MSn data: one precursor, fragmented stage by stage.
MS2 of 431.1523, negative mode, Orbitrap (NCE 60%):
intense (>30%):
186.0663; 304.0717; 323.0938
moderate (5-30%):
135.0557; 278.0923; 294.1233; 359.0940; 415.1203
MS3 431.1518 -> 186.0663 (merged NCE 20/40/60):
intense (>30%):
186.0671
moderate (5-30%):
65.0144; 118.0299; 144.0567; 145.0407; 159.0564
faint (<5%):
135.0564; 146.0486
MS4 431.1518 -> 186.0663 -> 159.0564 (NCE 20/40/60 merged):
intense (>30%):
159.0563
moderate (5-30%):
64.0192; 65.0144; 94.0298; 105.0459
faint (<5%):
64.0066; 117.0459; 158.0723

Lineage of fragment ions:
C24H20FN4O3- -(C14H12FNO2)-> C10H8N3O- -(CHN)-> C9H7N2O-
{"adduct": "[M-H]-", "formula": "C24H21FN4O3", "smiles": "c1cc(OC)ccc1C1C2=C(CCCC2=O)Nc2c(C(=O)Nc3ccc(F)cc3)cnn21", "name": "N-(4-FLUOROPHENYL)-9-(4-METHOXYPHENYL)-8-OXO-4H,5H,6H,7H,8H,9H-PYRAZOLO[3,2-B]QUINAZOLINE-3-CARBOXAMIDE"}
